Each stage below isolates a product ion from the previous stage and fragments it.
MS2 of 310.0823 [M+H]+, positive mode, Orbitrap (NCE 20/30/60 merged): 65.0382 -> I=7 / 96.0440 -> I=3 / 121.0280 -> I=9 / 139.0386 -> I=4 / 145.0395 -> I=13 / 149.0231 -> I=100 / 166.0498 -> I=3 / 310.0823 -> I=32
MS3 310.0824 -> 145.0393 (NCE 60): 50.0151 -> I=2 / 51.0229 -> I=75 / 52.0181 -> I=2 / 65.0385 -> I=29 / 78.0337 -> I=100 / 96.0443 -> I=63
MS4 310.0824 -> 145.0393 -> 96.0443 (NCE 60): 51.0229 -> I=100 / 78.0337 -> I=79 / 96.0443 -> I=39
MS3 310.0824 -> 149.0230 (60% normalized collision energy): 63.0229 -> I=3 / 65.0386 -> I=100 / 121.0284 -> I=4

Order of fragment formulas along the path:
C16H12N3O4+ -(C8H7NO3)-> C8H5N2O+
C16H12N3O4+ -(C8H7N3O)-> C8H5O3+
FORMULA	C16H11N3O4
SMILES	O=C(Nc1cc(-c2ccccn2)no1)c1ccc2c(c1)OCO2
NAME	N-[3-(PYRIDIN-2-YL)-1,2-OXAZOL-5-YL]-2H-1,3-BENZODIOXOLE-5-CARBOXAMIDE
